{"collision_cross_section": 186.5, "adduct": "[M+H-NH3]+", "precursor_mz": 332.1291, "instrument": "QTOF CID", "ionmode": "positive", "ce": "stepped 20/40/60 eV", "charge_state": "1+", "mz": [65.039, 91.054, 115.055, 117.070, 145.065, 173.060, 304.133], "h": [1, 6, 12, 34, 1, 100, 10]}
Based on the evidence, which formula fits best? C21H20N2O3. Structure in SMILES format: O=C(N)C1Cc2ccccc2CN1C(=O)c1cc2cc(C)c(C)cc2o1.
